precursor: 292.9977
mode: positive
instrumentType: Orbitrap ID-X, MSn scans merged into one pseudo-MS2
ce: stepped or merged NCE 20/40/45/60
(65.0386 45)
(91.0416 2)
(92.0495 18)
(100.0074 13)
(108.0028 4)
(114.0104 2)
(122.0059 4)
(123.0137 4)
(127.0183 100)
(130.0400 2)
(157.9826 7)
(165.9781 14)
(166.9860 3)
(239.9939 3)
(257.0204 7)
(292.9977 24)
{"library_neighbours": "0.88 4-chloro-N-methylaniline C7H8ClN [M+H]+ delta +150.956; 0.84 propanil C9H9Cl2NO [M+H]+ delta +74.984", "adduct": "[M+H]+", "formula": "C13H9ClN2S2", "fragments": "257.0204 C13H9N2S2+; 165.9781 C7H4NS2+; 157.9826 C6H5ClNS+; 127.0183 C6H6ClN+; 123.0137 C6H5NS+; 122.0059 C6H4NS+; 108.0028 C6H4S+; 92.0495 C6H6N+", "neutral_losses": "ClH (hydrogen chloride) to 257.0204", "smiles": "Nc1ccc(Sc2nc3ccccc3s2)c(Cl)c1"}
